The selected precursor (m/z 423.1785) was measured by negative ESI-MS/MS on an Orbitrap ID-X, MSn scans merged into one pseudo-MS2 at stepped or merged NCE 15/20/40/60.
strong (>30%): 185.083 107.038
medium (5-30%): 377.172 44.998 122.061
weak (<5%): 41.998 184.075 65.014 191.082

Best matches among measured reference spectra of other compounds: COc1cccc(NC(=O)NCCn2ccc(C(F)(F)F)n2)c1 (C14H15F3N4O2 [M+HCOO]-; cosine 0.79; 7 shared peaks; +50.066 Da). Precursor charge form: [M+HCOO]-. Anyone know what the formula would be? C20H22N6O2. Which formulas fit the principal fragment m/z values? 377.172 C20H21N6O2-, 185.083 C10H9N4-, 122.061 C7H8NO-, 107.038 C6H5NO-. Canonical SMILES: COc1ccccc1NC(=O)NCCn1nc(-c2cnccn2)cc1C1CC1.
